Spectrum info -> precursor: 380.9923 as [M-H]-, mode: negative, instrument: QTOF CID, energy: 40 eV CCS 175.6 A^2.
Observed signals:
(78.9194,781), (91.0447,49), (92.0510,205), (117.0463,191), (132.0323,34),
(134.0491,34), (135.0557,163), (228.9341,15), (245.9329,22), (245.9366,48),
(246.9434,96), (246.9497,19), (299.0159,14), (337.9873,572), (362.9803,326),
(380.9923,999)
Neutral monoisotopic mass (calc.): 381.9987. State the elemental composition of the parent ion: C15H14BrN2O3S-. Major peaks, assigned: 362.9803 C15H12BrN2O2S-, 337.9873 C14H13BrNO2S-, 78.9194 Br-. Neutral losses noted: H2O (water) to 362.9803; CHNO (isocyanic acid) to 337.9873. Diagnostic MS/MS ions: 78.9194 = bromide. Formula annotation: C15H15BrN2O3S. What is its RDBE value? 9. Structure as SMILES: Cc1cc(S(=O)(=O)Nc2ccccc2C(N)=O)c(C)cc1Br.
